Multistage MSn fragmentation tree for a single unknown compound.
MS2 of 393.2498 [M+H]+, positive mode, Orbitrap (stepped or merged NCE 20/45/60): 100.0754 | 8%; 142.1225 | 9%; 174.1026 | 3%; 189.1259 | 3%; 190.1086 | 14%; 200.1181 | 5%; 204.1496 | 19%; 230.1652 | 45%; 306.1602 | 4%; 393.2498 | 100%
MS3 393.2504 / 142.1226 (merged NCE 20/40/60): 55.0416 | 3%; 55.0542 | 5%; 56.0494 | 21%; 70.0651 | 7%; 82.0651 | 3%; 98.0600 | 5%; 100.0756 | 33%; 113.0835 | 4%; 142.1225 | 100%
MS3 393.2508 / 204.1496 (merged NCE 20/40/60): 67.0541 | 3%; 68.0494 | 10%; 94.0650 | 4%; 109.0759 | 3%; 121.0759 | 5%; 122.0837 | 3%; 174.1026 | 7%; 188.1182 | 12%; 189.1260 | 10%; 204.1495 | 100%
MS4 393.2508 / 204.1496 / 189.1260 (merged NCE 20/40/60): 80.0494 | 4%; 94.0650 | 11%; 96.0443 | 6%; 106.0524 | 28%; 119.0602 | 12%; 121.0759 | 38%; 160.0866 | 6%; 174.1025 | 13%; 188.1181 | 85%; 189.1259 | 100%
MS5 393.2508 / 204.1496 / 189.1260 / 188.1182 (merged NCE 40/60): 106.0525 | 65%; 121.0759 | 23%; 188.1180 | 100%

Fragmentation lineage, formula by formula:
C21H29N8+, minus C9H11N5 gives C12H18N3+, minus CH3 gives C11H15N3+, minus H gives C11H14N3+
FORMULA: C21H28N8
SMILES: CCc1c(C)nc(C2CC2)nc1N1CCN(c2c(C)c(C)nc3ncnn23)CC1
